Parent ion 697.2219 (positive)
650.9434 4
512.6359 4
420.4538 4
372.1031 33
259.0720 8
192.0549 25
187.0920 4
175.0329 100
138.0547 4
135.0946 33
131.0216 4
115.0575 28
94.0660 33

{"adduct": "[2M+H]+", "neutral_mass": "348.1079", "formula": "C16H20N4OS2", "fragments": "175.0329 C9H7N2S+; 115.0575 C6H11S+; 94.0660 C6H8N+", "smiles": "CC1(CNC(=O)NCc2nnc(-c3ccccc3)s2)CCCS1", "name": "3-[(2-methylthiolan-2-yl)methyl]-1-[(5-phenyl-1,3,4-thiadiazol-2-yl)methyl]urea", "instrument": "Bruker timsTOF Pro 2", "collision_energy": "60 eV", "ccs": "254.8"}
